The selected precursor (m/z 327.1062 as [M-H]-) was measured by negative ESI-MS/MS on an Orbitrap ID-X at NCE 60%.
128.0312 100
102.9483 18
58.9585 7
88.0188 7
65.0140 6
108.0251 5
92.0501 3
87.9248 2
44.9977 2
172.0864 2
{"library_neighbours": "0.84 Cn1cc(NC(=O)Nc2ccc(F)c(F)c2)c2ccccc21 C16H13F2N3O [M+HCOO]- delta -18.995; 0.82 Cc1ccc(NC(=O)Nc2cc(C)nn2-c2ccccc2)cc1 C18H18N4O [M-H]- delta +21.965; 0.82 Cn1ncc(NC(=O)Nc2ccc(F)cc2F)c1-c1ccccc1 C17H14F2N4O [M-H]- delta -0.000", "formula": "C17H14F2N4O", "fragments": "128.0312 C6H4F2N-, 108.0251 C6H3FN-, 88.0188 C6H2N-", "class": "Azoles / Pyrazoles", "groups": "urea; benzene ring; pyrazole; aryl fluoride", "smiles": "Cc1cc(NC(=O)Nc2ccc(F)c(F)c2)n(-c2ccccc2)n1"}
